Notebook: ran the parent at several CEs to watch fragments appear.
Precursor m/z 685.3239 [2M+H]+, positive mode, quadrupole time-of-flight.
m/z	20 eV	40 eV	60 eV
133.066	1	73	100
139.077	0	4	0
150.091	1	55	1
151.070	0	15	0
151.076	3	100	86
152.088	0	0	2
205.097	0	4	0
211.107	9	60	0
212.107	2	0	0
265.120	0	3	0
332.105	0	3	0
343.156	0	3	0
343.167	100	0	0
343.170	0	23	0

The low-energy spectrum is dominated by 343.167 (C19H23N2O4+), the high-energy spectrum by 133.066 (C9H9O+).
1. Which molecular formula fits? C19H22N2O4
2. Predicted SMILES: COc1ccc(CNC(=O)NC2c3ccccc3CC2O)cc1OC
